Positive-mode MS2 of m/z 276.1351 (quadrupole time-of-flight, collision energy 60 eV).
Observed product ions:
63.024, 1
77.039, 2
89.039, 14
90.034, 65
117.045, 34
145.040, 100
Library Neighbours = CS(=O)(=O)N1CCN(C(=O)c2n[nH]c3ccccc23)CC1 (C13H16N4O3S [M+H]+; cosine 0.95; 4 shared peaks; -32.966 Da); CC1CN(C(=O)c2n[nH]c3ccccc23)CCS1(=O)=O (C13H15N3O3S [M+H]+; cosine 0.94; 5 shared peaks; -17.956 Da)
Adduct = [M+H]+
Candidate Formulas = C11H18FN3O4 (-1.1 ppm), C14H17N3O3 (+3.0 ppm), C11H21ClF3NO (+5.3 ppm), C9H18ClN7O (+6.1 ppm), C14H17F4N (-6.9 ppm); 17 CHNOPSFCl formulas within 10 ppm
Formula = C14H17N3O3
Rdbe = 8
Smiles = O=C(NC1(CO)CCOCC1)c1n[nH]c2ccccc12
